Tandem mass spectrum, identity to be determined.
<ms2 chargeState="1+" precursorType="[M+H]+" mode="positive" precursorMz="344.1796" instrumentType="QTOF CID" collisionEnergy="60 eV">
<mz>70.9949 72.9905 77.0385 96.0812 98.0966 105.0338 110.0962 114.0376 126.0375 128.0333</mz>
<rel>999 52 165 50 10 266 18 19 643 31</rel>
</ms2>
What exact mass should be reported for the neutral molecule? 343.1718
Annotated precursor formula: C19H26N3OS+
Major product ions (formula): 126.0375 C6H8NS+; 105.0338 C7H5O+; 77.0385 C6H5+
Fragment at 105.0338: C7H5O+
How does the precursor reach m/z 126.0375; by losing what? C13H18N2O
What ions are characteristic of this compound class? 105.0338 = benzoyl; 77.0385 = phenyl
Molecular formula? C19H25N3OS
In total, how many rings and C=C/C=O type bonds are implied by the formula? 9
Predicted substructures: amide, tertiary amine, benzene ring, piperidine, thiazole
Compound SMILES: C(C)c1nc(CN2CCC(CNC(=O)c3ccccc3)CC2)cs1
